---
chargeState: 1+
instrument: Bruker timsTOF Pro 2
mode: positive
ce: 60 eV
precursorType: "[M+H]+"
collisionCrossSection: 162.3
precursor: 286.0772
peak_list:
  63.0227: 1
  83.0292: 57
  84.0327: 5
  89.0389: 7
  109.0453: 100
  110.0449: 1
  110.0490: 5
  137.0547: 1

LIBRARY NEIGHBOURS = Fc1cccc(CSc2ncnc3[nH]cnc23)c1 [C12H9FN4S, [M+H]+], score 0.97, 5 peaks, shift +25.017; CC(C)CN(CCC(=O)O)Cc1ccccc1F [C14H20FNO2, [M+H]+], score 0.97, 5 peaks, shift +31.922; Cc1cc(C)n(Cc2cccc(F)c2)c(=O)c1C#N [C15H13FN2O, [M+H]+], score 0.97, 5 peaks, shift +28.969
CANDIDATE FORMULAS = C11H18Cl2FNO2 (+0.2 ppm), C10H12FN5O2S (+1.2 ppm), C8H17FN3O3PS (-4.6 ppm), C7H10F3N5O4 (+5.0 ppm), C10H15N5OS2 (-6.6 ppm); 36 CHNOPSFCl formulas within 10 ppm
FORMULA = C10H12FN5O2S
PRECURSOR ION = C10H13FN5O2S+
FRAGMENTS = 109.0453 C7H6F+; 89.0389 C7H5+
SMILES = Cc1cc(S(=O)(=O)NCc2nnnn2C)ccc1F
